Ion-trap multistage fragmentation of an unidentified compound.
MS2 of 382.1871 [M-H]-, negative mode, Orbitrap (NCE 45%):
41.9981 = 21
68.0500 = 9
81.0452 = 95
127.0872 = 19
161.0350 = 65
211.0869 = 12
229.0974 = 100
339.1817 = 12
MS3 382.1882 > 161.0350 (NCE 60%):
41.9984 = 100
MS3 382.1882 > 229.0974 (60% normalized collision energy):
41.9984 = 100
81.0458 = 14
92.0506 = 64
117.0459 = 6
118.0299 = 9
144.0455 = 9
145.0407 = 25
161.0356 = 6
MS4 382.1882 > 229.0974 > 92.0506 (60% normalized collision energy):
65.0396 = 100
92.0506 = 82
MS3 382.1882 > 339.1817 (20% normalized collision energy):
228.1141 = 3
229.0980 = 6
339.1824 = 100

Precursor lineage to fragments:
C20H24N5O3- -(C12H19N3O)-> C8H5N2O2-
C20H24N5O3- -(C7H11N3O)-> C13H13N2O2- -(C7H7NO2)-> C6H6N-
C20H24N5O3- -(CHNO)-> C19H23N4O2-
Formula: C20H25N5O3
Smiles: CCn1nc(C)cc1C(=O)Nc1ccccc1C(=O)N1CCC(C(N)=O)CC1
